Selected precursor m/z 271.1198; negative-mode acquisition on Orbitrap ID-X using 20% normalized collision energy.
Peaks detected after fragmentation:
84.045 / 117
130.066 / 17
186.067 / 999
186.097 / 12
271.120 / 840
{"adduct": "[M-H]-", "candidate_formulas": "C10H21FO7 (-0.2 ppm), C14H16N4O2 (-0.9 ppm), C13H20O6 (+4.0 ppm), C9H19F3N4S (-4.3 ppm); 11 CHNOPSFCl formulas within 5 ppm", "formula": "C14H16N4O2", "fragments": "186.067 C10H8N3O-; 84.045 C4H6NO-", "rdbe": "9", "smiles": "C1CC1C(=O)NC(Cc1ccccc1)c1n[nH]c(=O)[nH]1"}
